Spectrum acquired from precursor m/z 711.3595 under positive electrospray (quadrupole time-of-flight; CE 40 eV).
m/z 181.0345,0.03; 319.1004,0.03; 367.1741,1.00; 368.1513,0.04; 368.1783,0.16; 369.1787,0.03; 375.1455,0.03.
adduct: [2M+Na]+
formula: C18H24N4O3
fragments: 367.1741 C18H24N4NaO3+
smiles: C1CC(C(=O)NC(CC)c2cnn(CC)c2)N(C(=O)c2ccco2)C1
